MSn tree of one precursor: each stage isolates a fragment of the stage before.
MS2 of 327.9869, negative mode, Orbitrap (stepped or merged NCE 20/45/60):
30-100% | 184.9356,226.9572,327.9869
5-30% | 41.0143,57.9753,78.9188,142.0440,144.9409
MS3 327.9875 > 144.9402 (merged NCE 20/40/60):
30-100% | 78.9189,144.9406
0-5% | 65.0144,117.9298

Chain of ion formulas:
C10H11BrN5OS- -(C7H9N3OS)-> C3H2BrN2-
1. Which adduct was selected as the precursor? [M-H]-
2. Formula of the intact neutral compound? C10H12BrN5OS
3. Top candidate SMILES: CC(C)c1nnc(NC(=O)Cn2cc(Br)cn2)s1
